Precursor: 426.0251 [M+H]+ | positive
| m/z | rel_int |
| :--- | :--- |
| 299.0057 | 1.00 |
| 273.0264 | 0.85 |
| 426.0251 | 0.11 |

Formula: C19H12ClN5OS2
Fragments: 299.0057 C13H7N4OS2+, 273.0264 C12H9N4S2+
Groups: amide; nitrile; benzene ring; pyridine; thiophene; aryl chloride
Smiles: N#Cc1c(N)nc2sc(C(=O)Nc3ccc(Cl)cc3)c(N)c2c1-c1cccs1
Instrument: Orbitrap ID-X
Collision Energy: 20% (normalized)
